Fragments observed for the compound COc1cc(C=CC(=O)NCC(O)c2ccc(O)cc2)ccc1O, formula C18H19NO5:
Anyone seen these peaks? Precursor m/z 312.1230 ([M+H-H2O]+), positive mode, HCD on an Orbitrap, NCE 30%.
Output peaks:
high, 30-100%: 177.055 [C10H9O3+]. mid, 5-30%: 145.028 [C9H5O2+].
